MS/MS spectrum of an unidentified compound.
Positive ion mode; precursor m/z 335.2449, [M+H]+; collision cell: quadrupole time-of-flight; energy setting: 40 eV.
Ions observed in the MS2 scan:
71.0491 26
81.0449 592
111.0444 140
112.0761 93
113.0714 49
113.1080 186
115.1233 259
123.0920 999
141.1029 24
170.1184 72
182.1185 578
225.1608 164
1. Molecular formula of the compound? C18H30N4O2
2. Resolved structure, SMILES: C(C)(C)n1ccnc1CN1CCCN(C(=O)CC2CCCO2)CC1
